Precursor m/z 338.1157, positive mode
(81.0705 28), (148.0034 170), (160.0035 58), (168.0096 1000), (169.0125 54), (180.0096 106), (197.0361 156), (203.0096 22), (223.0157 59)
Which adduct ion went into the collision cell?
[M+H]+
So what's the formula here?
C13H18F3N3O2S
Please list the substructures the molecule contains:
alcohol, urea, thiazole, trifluoromethyl
SMILES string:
O=C(NCCc1nc(C(F)(F)F)cs1)NC1CCC(O)CC1
Instrument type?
Bruker timsTOF Pro 2
Collision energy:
40 eV
CCS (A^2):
175.9
